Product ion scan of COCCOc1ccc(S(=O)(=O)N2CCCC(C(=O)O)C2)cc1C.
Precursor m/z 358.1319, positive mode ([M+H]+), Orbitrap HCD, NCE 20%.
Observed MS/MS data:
strong (>30%): 229.053 312.126
medium (5-30%): 84.081 112.076 260.164 340.121 358.132
weak (<5%): 59.049 82.065
